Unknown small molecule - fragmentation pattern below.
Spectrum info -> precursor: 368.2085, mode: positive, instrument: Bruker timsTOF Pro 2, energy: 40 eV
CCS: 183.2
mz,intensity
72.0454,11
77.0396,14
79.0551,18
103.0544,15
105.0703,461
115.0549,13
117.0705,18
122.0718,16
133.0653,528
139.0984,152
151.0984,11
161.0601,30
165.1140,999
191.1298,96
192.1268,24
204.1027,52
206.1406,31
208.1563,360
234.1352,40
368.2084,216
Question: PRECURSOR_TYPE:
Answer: [M+H]+
Question: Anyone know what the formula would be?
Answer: C20H25N5O2
Question: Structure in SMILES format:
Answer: Cc1cccc2c1OC(C(=O)N1CCN(c3ccnc(N(C)C)n3)CC1)C2
